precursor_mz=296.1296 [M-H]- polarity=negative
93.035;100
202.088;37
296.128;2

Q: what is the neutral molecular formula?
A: C18H19NO3
Q: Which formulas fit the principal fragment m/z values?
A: 202.088 C12H12NO2-, 93.035 C6H5O-
Q: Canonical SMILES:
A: O=C(c1ccccc1O)N1CCC(Oc2ccccc2)CC1
Q: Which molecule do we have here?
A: 2-(4-phenoxypiperidine-1-carbonyl)phenol
Q: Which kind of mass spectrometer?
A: Bruker timsTOF Pro 2
Q: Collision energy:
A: stepped 20/40/60 eV
Q: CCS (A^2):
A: 175.9
